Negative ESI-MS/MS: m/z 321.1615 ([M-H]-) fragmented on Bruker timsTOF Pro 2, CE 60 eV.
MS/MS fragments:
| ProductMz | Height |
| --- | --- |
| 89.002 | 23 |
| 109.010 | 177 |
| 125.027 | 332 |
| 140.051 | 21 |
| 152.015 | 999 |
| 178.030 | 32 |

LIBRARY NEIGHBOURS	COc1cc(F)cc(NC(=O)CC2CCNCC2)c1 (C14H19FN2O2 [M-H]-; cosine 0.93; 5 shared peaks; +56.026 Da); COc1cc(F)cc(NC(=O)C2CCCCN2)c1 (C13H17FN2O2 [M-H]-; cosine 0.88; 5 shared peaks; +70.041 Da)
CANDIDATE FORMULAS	C17H23FN2O3 (-1.5 ppm), C19H27ClO2 (-3.7 ppm), C12H26N4O4S (+4.0 ppm), C15H23ClN6 (+4.7 ppm), C14H24F2N2O4 (-5.1 ppm); 28 CHNOPSFCl formulas within 10 ppm
FORMULA	C17H23FN2O3
FRAGMENTS	152.015 C7H3FNO2-; 109.010 C6H2FO-
RDBE	7
GROUPS	amide; methoxy; tertiary amine; benzene ring; morpholine; aryl fluoride
SMILES	COc1cc(NC(=O)C2COCCN2CC2CCC2)ccc1F
